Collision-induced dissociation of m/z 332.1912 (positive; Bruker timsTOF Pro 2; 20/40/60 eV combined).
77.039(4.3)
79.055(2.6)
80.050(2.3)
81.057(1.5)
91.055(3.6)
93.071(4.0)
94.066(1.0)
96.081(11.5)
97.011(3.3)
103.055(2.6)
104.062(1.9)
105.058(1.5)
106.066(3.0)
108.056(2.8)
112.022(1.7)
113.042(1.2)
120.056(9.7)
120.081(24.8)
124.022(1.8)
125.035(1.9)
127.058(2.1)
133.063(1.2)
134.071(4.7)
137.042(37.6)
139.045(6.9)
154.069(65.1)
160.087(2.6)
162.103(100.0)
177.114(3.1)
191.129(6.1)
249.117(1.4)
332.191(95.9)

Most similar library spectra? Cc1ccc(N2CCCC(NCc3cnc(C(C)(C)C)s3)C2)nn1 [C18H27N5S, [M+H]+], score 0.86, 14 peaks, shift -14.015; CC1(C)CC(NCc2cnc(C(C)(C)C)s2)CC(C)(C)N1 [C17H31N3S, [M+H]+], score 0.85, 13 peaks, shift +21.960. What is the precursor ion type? [M+H]+. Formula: C17H25N5S. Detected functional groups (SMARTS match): secondary amine; pyrrolidine; thiazole. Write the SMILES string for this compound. CC(C)(C)c1ncc(CNCC2CCCN2c2cccnn2)s1. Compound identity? [(2-tert-butyl-1,3-thiazol-5-yl)methyl]({[1-(pyridazin-3-yl)pyrrolidin-2-yl]methyl})amine.
